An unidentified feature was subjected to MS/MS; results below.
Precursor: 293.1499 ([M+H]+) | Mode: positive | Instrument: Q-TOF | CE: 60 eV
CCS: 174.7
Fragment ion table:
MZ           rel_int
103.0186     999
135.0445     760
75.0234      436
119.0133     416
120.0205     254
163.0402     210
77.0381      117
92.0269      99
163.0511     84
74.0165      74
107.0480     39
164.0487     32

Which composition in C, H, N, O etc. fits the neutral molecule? C15H20N2O4. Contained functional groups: ester, amide, methoxy, benzene ring. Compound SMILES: CCCNC(=O)C(C)NC(=O)c1ccc(C(=O)OC)cc1. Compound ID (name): methyl 4-{[1-(propylcarbamoyl)ethyl]carbamoyl}benzoate.
